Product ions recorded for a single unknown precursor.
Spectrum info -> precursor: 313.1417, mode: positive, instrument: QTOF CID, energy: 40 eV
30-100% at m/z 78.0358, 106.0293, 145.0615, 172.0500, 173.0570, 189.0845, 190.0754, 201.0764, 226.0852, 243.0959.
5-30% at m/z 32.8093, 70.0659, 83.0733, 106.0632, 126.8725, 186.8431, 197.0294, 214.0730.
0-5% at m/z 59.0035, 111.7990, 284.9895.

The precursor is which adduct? [M+H]+
Looking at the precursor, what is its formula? C15H17N6O2+
Which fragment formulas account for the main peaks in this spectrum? 214.0730 C10H8N5O+; 201.0764 C10H9N4O+; 172.0500 C9H6N3O+; 106.0293 C6H4NO+; 78.0358 C5H4N+
Which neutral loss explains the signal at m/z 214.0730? C5H9NO
Anyone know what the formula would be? C15H16N6O2
Moieties: amide; pyridine; pyrazole
Inferred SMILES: CCCc1nc(Cn2cc(NC(=O)c3ccncc3)cn2)no1
